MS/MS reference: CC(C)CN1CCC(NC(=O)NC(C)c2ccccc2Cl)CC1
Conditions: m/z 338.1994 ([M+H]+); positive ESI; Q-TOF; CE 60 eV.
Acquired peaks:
103.0553 <100>[C8H7+] 84.0819 <55>[C5H10N+] 139.0316 <50>[C8H8Cl+]
140.1442 <47>[C9H18N+] 77.0398 <28>[C6H5+] 110.0976 <25>[C7H12N+]
98.0975 <20>[C6H12N+] 125.1210 <13>[C8H15N+] 183.1496 <6>[C10H19N2O+]
82.0662 <5>[C5H8N+] 86.0983 <4>[C5H12N+] 127.0874 <4>[C6H11N2O+]
CCS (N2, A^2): 181.3
